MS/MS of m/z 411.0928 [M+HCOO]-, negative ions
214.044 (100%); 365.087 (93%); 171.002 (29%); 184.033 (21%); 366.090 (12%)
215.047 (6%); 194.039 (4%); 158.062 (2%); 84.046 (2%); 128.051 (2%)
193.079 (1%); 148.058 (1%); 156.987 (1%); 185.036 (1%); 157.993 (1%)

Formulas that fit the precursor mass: C18H17ClF2N2O2 (-0.2 ppm), C10H24ClFN4O3S2 (-4.5 ppm), C8H21Cl2FN8OS (+7.1 ppm); 141 CHNOPSFCl formulas within 10 ppm
Deduce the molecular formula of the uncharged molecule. C18H17ClF2N2O2
What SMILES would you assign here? O=C(NCc1ccccc1F)N1CCOC(c2ccc(F)c(Cl)c2)C1
Instrument: Bruker timsTOF Pro 2
Which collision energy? 20/40/60 eV combined
CCS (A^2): 194.5
